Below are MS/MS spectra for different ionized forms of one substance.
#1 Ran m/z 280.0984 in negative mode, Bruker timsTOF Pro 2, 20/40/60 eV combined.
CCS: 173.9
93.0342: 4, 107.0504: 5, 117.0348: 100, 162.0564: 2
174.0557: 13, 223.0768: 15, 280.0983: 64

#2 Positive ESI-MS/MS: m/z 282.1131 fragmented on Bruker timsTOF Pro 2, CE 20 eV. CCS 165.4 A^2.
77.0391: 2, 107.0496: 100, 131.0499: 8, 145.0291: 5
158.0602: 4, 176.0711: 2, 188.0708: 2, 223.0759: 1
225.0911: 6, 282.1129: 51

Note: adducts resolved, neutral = 281.1057 from 280.0984 as [M-H]-; 281.1058 from 282.1131 as [M+H]+.
Give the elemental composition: C17H15NO3. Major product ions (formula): from the [M+H]+ precursor, 158.0602 C10H8NO+, 145.0291 C9H5O2+, 131.0499 C9H7O+, 107.0496 C7H7O+. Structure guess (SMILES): C(=O)(c1cc2ccccc2o1)N(C)Cc1cccc(O)c1. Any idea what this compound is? N-[(3-hydroxyphenyl)methyl]-N-methyl-1-benzofuran-2-carboxamide.
